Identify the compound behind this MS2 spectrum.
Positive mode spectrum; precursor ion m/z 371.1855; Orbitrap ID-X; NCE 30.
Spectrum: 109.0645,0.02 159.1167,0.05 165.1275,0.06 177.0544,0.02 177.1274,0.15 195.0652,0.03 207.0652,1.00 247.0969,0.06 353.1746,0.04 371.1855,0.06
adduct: [M+H-H2O]+
formula: C22H28O6
groups: carboxylic acid, lactone, phenol, methoxy, benzene ring
smiles: COc1c(C)c2c(c(O)c1CC=C(C)CCC=C(C)CCC(=O)O)C(=O)OC2
name: Mycophenolic acid IV
